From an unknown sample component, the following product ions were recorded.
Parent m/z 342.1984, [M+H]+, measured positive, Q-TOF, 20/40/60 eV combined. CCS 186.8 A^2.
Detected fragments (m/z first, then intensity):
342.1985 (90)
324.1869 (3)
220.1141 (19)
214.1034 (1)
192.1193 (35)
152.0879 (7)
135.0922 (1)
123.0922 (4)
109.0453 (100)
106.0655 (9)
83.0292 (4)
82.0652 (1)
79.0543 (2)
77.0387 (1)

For [M+H]+ the neutral molecule weighs 342.1984 - 1.0073 = 341.1911.
Candidates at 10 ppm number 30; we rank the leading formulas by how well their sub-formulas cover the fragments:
C20H24FN3O +2.3 ppm, 100%
C13H21F2N9 +6.8 ppm, 99%
C17H25F2N3O2 -1.1 ppm, 98%
Tied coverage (C20H24FN3O / C13H21F2N9). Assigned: C20H24FN3O | +2.3 ppm | RDBE 10
Interpreting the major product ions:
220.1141 C13H15FNO+, loss of C7H10N2
192.1193 C12H15FN+, loss of C8H10N2O
152.0879 C9H11FN+, loss of C11H14N2O
109.0453 C7H6F+, loss of C13H19N3O; fluorobenzyl
106.0655 C7H8N+, loss of C13H17FN2O
The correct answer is 1-[(3-fluorophenyl)methyl]-N-[(6-methylpyridin-2-yl)methyl]piperidine-3-carboxamide, C20H24FN3O, SMILES Cc1cccc(CNC(=O)C2CCCN(Cc3cccc(F)c3)C2)n1.
